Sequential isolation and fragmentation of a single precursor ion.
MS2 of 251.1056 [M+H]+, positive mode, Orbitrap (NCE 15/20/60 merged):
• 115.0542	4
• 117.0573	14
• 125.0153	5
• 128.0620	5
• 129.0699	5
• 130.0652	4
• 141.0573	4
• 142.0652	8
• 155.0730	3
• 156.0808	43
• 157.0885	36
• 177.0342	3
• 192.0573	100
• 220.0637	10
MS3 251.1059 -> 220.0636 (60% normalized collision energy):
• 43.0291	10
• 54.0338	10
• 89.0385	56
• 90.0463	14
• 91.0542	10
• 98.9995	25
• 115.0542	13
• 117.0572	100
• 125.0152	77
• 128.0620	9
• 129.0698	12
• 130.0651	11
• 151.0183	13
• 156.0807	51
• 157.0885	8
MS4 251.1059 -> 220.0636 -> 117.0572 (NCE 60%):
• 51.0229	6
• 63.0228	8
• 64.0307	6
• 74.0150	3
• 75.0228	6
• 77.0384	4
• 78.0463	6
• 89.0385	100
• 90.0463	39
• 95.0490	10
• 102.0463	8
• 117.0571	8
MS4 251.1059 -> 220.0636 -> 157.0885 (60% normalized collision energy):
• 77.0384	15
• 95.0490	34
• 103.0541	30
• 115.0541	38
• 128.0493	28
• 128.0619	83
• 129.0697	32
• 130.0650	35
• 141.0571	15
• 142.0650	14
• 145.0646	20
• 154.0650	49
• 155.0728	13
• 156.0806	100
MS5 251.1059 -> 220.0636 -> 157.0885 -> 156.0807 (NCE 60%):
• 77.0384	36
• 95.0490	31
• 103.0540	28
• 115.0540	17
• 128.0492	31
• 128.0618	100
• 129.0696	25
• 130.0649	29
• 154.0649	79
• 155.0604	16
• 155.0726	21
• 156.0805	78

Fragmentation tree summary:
C12H16ClN4+ -(CH5N)-> C11H11ClN3+
Question: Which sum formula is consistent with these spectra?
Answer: C12H15ClN4
Question: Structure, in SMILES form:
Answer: CNC(C)c1cn(-c2ccc(Cl)cc2C)nn1
